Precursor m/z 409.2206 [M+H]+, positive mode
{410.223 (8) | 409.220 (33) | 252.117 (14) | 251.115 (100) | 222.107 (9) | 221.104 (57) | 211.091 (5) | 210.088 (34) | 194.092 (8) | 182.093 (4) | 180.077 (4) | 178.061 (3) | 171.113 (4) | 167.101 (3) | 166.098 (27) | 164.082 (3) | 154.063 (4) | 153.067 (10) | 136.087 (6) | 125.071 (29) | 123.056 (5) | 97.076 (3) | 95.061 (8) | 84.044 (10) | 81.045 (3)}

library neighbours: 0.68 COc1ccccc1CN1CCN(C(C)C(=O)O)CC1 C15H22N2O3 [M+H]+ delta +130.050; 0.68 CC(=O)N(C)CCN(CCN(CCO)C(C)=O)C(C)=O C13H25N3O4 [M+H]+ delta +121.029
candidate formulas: C13H29ClF4N8 (-1.6 ppm), C18H28N6O5 (+3.0 ppm), C18H28F4N4O2 (-3.7 ppm); 83 CHNOPSFCl formulas within 10 ppm
formula: C18H28N6O5
fragments: 251.115 C11H15N4O3+; 221.104 C10H13N4O2+; 153.067 C7H9N2O2+; 125.071 C6H9N2O+; 84.044 C4H6NO+
groups: methoxy; tertiary amine; carbamate; piperazine; imidazole; pyrimidine
smiles: CCOC(=O)N1CCN(Cc2nc3c(c(=O)n(C)c(=O)n3C)n2CCOC)CC1
instrument: Bruker timsTOF Pro 2
collision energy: 20/40/60 eV combined
ccs: 201.5
